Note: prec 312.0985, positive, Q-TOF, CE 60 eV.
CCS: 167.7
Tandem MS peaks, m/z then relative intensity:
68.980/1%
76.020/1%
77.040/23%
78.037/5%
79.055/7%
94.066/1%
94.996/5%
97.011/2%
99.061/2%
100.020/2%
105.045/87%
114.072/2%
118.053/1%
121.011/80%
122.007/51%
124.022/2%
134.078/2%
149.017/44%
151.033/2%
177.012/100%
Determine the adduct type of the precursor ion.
[M+H]+
Chemical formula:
C14H15F2N3OS
Compound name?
5,5-difluoro-2-methyl-1-[5-(1H-pyrazol-3-yl)thiophene-2-carbonyl]piperidine
Predicted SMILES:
CC1CCC(F)(F)CN1C(=O)c1ccc(-c2cc[nH]n2)s1
